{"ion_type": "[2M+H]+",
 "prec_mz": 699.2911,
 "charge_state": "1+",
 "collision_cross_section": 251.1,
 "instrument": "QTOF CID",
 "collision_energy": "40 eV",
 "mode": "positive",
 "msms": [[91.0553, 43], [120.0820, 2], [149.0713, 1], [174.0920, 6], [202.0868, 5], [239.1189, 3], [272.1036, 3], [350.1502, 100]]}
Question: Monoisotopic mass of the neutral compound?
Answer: 349.1426
Question: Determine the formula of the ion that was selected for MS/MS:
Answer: C40H39N6O6+
Question: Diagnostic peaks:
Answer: 91.0553 = benzyl/tropylium
Question: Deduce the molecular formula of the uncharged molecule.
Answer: C20H19N3O3
Question: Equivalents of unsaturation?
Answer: 13
Question: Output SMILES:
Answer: COc1cccc(-c2noc(C3CC(=O)N(Cc4ccccc4)C3)n2)c1
Question: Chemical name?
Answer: 1-benzyl-4-[3-(3-methoxyphenyl)-1,2,4-oxadiazol-5-yl]pyrrolidin-2-one
